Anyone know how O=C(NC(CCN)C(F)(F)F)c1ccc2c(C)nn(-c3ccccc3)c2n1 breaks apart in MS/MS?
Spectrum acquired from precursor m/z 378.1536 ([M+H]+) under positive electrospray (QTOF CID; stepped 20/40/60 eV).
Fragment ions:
77.039/12 (C6H5+)
98.021/7 (C2H3F3N+)
126.053/14 (C4H7F3N+)
140.050/3
167.061/29
181.077/12
193.064/12
208.088/88
218.072/3
226.098/3
235.098/7 (C14H11N4+)
236.084/10 (C14H10N3O+)
360.144/100 (C18H17F3N5+)
361.133/55
378.153/19 (C18H19F3N5O+)
Ion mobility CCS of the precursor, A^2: 192.2
